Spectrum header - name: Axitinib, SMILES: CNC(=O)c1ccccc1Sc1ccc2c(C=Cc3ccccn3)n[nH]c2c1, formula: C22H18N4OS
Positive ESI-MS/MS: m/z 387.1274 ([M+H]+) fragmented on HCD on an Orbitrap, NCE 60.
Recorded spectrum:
**strong** 104.0492,221.0418,298.0686,299.0761
**medium** 96.0441,117.0571,137.0054,191.0726,192.0805,197.0417,250.0442,267.1039,273.0604,294.0912,310.0682,327.0707
